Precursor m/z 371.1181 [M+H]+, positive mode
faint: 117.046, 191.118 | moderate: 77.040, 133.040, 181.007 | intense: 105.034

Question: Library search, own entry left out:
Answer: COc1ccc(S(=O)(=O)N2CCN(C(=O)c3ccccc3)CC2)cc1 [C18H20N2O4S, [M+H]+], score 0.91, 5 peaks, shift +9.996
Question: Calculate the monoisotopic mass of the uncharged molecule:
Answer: 370.1100
Question: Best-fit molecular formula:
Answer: C18H18N4O3S
Question: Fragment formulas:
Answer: 191.118 C11H15N2O+, 181.007 C7H5N2O2S+, 117.046 C7H5N2+, 105.034 C7H5O+, 77.040 C6H5+
Question: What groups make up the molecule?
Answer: amide, sulfonamide, benzene ring, pyridine, piperazine
Question: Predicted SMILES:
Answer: O=C(c1ccccc1)N1CCN(S(=O)(=O)c2c[nH]c3ncccc23)CC1
Question: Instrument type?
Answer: Bruker timsTOF Pro 2
Question: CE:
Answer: 40 eV
Question: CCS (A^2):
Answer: 186.8
